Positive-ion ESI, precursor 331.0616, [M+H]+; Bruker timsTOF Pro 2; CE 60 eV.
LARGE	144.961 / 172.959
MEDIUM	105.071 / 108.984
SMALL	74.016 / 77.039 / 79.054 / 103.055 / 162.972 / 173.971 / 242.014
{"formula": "C14H16Cl2N2O3", "smiles": "O=C(O)CCN1CCN(C(=O)c2cc(Cl)cc(Cl)c2)CC1", "name": "3-[4-(3,5-dichlorobenzoyl)piperazin-1-yl]propanoic acid"}
